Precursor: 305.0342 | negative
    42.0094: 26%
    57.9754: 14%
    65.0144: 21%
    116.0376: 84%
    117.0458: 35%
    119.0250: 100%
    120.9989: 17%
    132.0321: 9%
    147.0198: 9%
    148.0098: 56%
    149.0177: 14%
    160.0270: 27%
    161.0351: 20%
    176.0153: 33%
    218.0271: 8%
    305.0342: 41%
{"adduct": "[M-H]-", "neutral_mass": "306.0423", "candidate_formulas": "C12H10N4O4S (-2.6 ppm), C11H18Cl2F2OS (-2.8 ppm), C18H5F3N2 (+3.2 ppm); 36 CHNOPSFCl formulas within 5 ppm", "formula": "C12H10N4O4S", "class": "Tetrazoles", "smiles": "O=C(O)c1ccc(-n2nnnc2SC2CCOC2=O)cc1", "instrument": "Orbitrap ID-X, MSn scans merged into one pseudo-MS2", "collision_energy": "stepped or merged NCE 20/30/40/60"}
